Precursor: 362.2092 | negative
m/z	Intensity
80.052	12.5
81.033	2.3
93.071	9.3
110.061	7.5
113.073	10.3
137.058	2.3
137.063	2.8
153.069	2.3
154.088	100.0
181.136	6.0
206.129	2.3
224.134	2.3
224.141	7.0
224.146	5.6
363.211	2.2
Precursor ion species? [M-H]-
Identify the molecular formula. C19H29N3O4
Can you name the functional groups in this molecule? carboxylic acid; amide; urea; piperidine; pyrrolidine
Write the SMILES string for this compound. O=C(NC1C2CCC(C2)C1C(=O)O)C1CCN(C(=O)N2CCCC2)CC1
Name: rac-(1R,2S,3R,4S)-3-[1-(pyrrolidine-1-carbonyl)piperidine-4-amido]bicyclo[2.2.1]heptane-2-carboxylic acid
Which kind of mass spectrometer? Bruker timsTOF Pro 2
Collision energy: 60 eV
CCS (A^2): 197.2
